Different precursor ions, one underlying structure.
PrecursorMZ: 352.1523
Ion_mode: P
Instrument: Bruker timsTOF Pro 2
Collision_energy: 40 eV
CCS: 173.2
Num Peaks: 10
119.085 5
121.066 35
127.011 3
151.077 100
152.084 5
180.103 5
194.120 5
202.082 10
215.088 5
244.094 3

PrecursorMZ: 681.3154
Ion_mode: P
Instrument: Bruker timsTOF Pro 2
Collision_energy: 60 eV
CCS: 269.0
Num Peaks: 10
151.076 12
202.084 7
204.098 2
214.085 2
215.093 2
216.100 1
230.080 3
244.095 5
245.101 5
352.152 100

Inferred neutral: 329.1631 from 352.1523 as [M+Na]+, 329.1631 from 681.3154 as [2M+Na]+
Which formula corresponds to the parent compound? C19H23NO4
Formula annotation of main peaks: from the [M+Na]+ precursor, 194.120 C11H16NO2+, 180.103 C10H14NO2+, 152.084 C9H12O2+, 151.077 C9H11O2+, 121.066 C8H9O+
Deduced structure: COc1ccc(CN(C)C(=O)COc2ccc(C)cc2)c(OC)c1
